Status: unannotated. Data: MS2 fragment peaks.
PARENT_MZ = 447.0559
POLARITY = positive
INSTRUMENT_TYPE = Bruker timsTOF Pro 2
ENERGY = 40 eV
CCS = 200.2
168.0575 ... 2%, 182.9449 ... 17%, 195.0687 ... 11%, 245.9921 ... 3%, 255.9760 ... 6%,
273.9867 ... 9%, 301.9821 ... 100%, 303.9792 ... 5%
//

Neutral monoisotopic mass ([M+H]+): 447.0559 - 1.0073 = 446.0486 Da
Elemental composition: C20H19BrN2O5, +2.0 ppm, RDBE 12.
Consistent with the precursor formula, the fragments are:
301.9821 C14H9BrNO2+, loss of C6H11NO3
273.9867 C13H9BrNO+, loss of C7H11NO4
255.9760 C13H7BrN+, loss of C7H13NO5
195.0687 C13H9NO+, loss of C7H11BrNO4
182.9449 C7H4BrO+, loss of C13H16N2O4
Rough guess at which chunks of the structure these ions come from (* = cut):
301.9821 *C(=O)c1cccc(NC(=O)c2cccc(Br)c2)c1
273.9867 *c1cccc(NC(=O)c2cccc(Br)c2)c1
195.0687 *c1cccc(NC(=O)c2cccc(*)c2)c1
182.9449 *C(=O)c1cccc(Br)c1
The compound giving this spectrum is 2-{4-[3-(3-bromobenzamido)benzoyl]morpholin-2-yl}acetic acid, C20H19BrN2O5, SMILES O=C(O)CC1CN(C(=O)c2cccc(NC(=O)c3cccc(Br)c3)c2)CCO1.
